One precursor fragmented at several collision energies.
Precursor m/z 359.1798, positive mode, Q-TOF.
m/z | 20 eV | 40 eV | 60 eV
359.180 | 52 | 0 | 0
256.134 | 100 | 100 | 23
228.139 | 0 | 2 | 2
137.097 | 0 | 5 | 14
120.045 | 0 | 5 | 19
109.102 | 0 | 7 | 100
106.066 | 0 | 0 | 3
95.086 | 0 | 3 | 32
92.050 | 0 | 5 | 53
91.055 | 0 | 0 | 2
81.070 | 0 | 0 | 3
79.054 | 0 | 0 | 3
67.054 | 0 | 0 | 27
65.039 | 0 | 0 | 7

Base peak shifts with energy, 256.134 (C16H18NO2+) first, then 109.102 (C8H13+) at the top of the ramp.
Precursor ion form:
[M+H]+
Fragment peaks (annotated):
256.134 C16H18NO2+; 137.097 C9H13O+; 120.045 C7H6NO+; 109.102 C8H13+; 95.086 C7H11+; 92.050 C6H6N+; 67.054 C5H7+
Which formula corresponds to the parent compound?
C20H26N2O2S
Structure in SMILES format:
O=C(CC1CC2CCC1C2)Nc1cccc(C(=O)N2CCSCC2)c1
What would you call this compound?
2-{bicyclo[2.2.1]heptan-2-yl}-N-[3-(thiomorpholine-4-carbonyl)phenyl]acetamide
